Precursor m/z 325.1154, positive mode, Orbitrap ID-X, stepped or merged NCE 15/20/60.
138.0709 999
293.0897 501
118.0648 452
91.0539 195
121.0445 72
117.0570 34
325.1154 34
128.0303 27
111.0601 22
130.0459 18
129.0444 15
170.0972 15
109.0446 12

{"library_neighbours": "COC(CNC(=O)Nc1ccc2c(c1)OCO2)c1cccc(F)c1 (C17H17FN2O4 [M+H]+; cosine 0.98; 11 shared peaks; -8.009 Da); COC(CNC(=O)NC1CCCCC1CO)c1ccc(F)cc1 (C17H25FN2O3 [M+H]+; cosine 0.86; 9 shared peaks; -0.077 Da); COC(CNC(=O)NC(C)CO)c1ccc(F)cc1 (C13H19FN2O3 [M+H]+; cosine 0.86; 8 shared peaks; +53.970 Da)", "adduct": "[M+H]+", "formula": "C16H15F3N2O2", "neutral_losses": "CH4O (methanol) to 293.0897", "diagnostic_ions": "91.0539 = benzyl/tropylium", "smiles": "COC(CNC(=O)Nc1c(F)cccc1F)c1cccc(F)c1"}
